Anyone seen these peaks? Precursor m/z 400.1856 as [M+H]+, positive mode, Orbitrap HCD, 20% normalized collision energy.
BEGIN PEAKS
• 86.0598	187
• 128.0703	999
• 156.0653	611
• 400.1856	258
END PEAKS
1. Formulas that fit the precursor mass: C20H28F2NO3P (+2.1 ppm), C19H24F3N3O3 (+3.4 ppm), C13H27ClFN7O4 (-3.5 ppm); 49 CHNOPSFCl formulas within 5 ppm
2. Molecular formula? C19H24F3N3O3
3. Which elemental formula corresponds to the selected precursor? C19H25F3N3O3+
4. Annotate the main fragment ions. 156.0653 C7H10NO3+, 128.0703 C6H10NO2+, 86.0598 C4H8NO+
5. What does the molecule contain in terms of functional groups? amide; alcohol; tertiary amine; benzene ring; pyrrolidine; trifluoromethyl
6. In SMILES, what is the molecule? CC(=O)N1CC(O)CC1C(=O)NC1CN(CC(F)(F)F)CC1c1ccccc1
